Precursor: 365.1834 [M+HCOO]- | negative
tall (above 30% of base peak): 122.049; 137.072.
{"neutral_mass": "320.1848", "candidate_formulas": "C16H24N4O3 (+1.1 ppm), C14H26F2N4S (+1.8 ppm), C10H25N8O2P (+4.3 ppm), C13H28N4O3S (-9.4 ppm), C12H20N10O (+9.5 ppm); 19 CHNOPSFCl formulas within 10 ppm", "formula": "C16H24N4O3", "smiles": "COc1ncc(C)cc1NC(=O)NCC1CCN(C(C)=O)CC1", "instrument": "Bruker timsTOF Pro 2", "collision_energy": "40 eV", "ccs": "196.8"}
